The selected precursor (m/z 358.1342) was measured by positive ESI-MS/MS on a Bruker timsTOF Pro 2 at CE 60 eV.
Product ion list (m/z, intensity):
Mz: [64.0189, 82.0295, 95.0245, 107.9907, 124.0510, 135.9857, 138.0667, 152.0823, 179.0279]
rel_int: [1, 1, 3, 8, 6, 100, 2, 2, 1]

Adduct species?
[M+H]+
Label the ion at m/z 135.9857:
C6H2NOS+
Formula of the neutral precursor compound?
C17H19N5O2S
Annotation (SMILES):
c1(N2CCCN(C(=O)c3ccc(C#N)s3)CC2)nccc(OCC)n1
